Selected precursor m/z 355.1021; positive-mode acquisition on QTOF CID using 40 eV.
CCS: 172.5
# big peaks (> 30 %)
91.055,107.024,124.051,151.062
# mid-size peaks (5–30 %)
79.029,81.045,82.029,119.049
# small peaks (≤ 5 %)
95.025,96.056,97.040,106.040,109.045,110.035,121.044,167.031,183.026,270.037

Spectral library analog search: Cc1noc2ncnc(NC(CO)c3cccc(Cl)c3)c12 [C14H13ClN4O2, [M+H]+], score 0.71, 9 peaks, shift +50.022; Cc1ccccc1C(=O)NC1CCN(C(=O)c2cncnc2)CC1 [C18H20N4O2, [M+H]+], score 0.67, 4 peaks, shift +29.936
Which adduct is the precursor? [M+H]+
MolecularFormula: C15H13F3N4O3
Product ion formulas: 151.062 C6H7N4O+; 119.049 C8H7O+; 91.055 C7H7+
Which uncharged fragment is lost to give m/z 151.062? C9H7F3O2
Count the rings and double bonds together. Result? 10
Structure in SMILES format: c12ncnc(NC(CO)c3ccccc3OC(F)(F)F)c1c(C)no2
